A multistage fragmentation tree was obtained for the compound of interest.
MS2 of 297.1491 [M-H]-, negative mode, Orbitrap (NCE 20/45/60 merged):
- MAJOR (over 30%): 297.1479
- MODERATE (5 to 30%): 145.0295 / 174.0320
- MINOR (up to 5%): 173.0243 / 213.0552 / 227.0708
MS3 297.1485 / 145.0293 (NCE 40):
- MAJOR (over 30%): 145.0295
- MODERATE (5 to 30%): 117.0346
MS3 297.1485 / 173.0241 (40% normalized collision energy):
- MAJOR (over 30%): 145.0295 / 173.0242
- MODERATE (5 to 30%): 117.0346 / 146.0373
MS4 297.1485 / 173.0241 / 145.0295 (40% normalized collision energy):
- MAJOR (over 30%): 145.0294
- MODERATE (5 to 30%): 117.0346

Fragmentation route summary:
C19H21O3-, minus C10H16O gives C9H5O2-
C19H21O3-, minus C9H16 gives C10H5O3-, minus CO gives C9H5O2-
Formula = C19H22O3
Class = Terpene lactones
Name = 8-geranylumbelliferone
Smiles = CC(C)=CCCC(C)=CCc1c(O)ccc2ccc(=O)oc12
